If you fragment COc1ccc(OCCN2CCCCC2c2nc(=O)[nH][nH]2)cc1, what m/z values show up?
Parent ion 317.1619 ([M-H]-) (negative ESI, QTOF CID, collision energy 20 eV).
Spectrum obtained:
108.0220 765
123.0455 999
193.1095 702
317.1620 187
